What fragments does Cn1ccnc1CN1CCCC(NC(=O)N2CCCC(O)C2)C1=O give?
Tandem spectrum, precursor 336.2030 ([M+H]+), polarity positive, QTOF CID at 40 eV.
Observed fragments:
84.081: 6 (C5H10N+); 95.061: 100 (C5H7N2+); 102.092: 2 (C5H12NO+); 125.071: 4 (C6H9N2O+); 128.070: 2 (C6H10NO2+); 153.066: 6 (C7H9N2O2+); 235.119: 51 (C11H15N4O2+)
Ion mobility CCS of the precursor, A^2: 175.8
